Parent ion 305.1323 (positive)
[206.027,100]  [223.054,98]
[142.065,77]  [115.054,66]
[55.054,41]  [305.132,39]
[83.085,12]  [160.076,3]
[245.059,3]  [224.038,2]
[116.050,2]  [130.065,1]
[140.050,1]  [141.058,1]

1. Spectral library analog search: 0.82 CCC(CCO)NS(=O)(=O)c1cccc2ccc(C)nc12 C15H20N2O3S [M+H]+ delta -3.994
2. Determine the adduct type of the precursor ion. [M+H]+
3. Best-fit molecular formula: C16H20N2O2S
4. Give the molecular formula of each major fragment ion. 223.054 C10H11N2O2S+, 206.027 C10H8NO2S+, 142.065 C10H8N+, 83.085 C6H11+, 55.054 C4H7+
5. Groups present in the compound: sulfonamide; benzene ring; pyridine
6. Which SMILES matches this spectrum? Cc1ccc2cccc(S(=O)(=O)NC(C)C3CCC3)c2n1
7. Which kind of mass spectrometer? Orbitrap ID-X
8. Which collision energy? stepped or merged NCE 20/30/60
